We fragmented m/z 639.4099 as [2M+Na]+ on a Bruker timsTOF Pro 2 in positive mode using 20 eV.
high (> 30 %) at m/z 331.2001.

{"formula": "C17H28N2O3", "rdbe": "5"}
